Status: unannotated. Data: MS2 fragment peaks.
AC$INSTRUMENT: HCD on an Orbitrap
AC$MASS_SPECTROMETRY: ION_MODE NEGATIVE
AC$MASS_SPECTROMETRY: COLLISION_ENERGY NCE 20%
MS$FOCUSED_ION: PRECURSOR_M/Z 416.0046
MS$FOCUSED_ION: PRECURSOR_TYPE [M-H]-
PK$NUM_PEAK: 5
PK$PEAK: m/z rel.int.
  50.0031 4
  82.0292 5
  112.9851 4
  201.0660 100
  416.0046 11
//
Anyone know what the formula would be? C18H13BrFN3O3. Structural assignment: c1cc(NC(=O)c2nn(-c3ccccc3)c(=O)cc2OC)c(F)cc1Br.
